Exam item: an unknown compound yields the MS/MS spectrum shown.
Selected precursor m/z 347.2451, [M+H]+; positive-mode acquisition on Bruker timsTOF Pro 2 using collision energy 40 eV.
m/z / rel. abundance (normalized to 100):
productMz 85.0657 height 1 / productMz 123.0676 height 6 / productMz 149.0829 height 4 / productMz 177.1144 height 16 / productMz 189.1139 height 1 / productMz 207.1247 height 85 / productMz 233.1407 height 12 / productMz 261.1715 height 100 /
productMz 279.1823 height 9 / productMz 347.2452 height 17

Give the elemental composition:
C19H30N4O2
What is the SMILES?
c1cc(NC2CCCOC2)nc(N2CCC(OC3CCCC3)CC2)n1
